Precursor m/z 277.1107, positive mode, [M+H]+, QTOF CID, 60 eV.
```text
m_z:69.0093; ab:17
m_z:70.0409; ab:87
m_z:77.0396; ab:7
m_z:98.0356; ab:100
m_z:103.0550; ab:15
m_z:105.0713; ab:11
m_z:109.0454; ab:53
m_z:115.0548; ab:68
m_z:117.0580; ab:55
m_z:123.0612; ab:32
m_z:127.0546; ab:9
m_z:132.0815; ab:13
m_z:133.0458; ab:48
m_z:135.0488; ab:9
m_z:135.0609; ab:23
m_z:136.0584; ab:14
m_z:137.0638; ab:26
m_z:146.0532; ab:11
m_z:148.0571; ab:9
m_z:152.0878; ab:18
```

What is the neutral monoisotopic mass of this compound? 276.1023. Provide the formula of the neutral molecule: C13H13FN4O2. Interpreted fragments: 152.0878 C9H11FN+; 137.0638 C8H8FN+; 135.0609 C9H8F+; 133.0458 C9H6F+; 123.0612 C8H8F+; 109.0454 C7H6F+; 70.0409 C2H4N3+; 69.0093 C2HN2O+. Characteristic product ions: 109.0454 = fluorobenzyl. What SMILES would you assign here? O=C(Cn1cn[nH]c1=O)N1CCc2cccc(F)c2C1. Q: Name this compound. 4-[2-(8-fluoro-1,2,3,4-tetrahydroisoquinolin-2-yl)-2-oxoethyl]-4,5-dihydro-1H-1,2,4-triazol-5-one.
